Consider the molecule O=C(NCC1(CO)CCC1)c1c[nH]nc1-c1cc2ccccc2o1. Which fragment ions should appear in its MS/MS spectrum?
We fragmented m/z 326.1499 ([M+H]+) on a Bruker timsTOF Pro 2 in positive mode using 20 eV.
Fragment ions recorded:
abundant, > 30 %: 211.051 [C12H7N2O2+]
less abundant, 5–30 %: 116.107 [C6H14NO+] 308.141 [C18H18N3O2+] 326.151 [C18H20N3O3+]
low abundance, ≤ 5 %: 98.097 [C6H12N+]
